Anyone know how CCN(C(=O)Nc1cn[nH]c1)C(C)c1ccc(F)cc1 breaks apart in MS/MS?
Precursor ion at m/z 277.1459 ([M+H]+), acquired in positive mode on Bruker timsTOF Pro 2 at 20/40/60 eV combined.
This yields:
77.0400  18 | 84.0569  18 C3H6N3+ | 97.0458  2 C6H6F+ | 103.0554  55 | 110.0358  12 C4H4N3O+ | 123.0615  100 C8H8F+ | 155.0937  85 C6H11N4O+ | 277.1466  7 C14H18FN4O+
Collision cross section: 163.2
